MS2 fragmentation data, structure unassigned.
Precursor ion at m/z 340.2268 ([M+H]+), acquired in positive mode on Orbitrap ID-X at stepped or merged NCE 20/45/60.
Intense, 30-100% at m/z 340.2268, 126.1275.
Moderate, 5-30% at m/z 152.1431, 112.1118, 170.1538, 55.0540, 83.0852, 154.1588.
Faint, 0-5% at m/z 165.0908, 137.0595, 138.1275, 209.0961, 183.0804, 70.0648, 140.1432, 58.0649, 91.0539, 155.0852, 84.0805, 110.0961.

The [M+H]+ assignment implies a neutral mass of 340.2268 - 1.0073 = 339.2195 Da.
We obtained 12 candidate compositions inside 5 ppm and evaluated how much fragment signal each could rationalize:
C22H29NO2 -0.9 ppm, 100%
C13H31FN5O2P -1.2 ppm, 90%
C19H30FNO3 -4.3 ppm, 94%
The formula C22H29NO2 best accounts for the observed fragments, at -0.9 ppm and RDBE 9.
Major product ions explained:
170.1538 C10H20NO+, loss of C12H10O
152.1431 C10H18N+, loss of C12H12O2
126.1275 C8H16N+, loss of C14H14O2
112.1118 C7H14N+, loss of C15H16O2
55.0540 C4H7+, loss of C18H23NO2
Portions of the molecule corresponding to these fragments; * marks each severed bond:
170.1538 *CC(O)CN1CC(C)CC(C)C1
152.1431 *CC(*)CN1CC(C)CC(C)C1
126.1275 *CN1CC(C)CC(C)C1
112.1118 *N1CC(C)CC(C)C1
Conclusion: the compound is CC1CC(C)CN(CC(O)COc2ccc(-c3ccccc3)cc2)C1, formula C22H29NO2.
